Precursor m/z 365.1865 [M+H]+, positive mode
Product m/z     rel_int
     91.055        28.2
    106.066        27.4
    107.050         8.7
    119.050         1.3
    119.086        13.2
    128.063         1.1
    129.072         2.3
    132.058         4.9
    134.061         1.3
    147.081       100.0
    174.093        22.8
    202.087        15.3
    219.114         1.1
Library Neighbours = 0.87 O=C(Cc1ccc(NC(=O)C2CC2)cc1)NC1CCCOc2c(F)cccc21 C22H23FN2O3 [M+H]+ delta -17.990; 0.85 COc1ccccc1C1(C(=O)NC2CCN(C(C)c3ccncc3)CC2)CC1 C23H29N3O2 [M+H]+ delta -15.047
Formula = C22H24N2O3
Smiles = O=C(Cc1ccc(NC(=O)C2CC2)cc1)NC1CCCOc2ccccc21
Instrument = Bruker timsTOF Pro 2
Collision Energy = 40 eV
Ccs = 196.4
